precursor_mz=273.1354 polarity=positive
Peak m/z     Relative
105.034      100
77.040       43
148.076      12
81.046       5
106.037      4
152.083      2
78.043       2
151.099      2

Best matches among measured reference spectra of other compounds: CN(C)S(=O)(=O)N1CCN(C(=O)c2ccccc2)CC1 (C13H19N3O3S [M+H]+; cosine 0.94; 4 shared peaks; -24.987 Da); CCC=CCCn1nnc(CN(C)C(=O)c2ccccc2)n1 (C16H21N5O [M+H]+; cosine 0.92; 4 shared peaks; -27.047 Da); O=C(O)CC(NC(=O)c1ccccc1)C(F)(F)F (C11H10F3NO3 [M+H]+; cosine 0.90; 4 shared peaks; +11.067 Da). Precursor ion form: [M+H]+. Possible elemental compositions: C6H18ClFN8O (+1.9 ppm), C14H16N4O2 (+2.9 ppm), C11H20N4O2S (-9.5 ppm); 19 CHNOPSFCl formulas within 10 ppm. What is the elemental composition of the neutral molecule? C14H16N4O2. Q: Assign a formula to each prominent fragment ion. 148.076 C9H10NO+, 105.034 C7H5O+, 77.040 C6H5+. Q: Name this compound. N-[2-(phenylformamido)ethyl]-2-(1H-pyrazol-1-yl)acetamide. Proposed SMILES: O=C(Cn1cccn1)NCCNC(=O)c1ccccc1. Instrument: Bruker timsTOF Pro 2. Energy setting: 40 eV. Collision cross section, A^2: 157.2.
